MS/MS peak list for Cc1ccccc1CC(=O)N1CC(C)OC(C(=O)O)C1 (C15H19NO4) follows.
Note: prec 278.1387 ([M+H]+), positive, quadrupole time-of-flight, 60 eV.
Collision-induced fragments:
105.0703	100	C8H9+
77.0385	42	C6H5+
103.0543	29	C8H7+
79.0541	28	C6H7+
72.0807	3	C4H10N+
100.0761	3	C5H10NO+
Collision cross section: 160.7
